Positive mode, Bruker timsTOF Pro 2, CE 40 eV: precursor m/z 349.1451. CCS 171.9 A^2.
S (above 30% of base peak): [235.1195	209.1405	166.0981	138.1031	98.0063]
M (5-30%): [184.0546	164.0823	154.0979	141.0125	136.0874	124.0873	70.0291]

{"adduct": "[M+H]+", "formula": "C15H20N6O2S", "smiles": "CN(C)c1nccc(C2CN(C(=O)NCc3cscn3)CCO2)n1"}
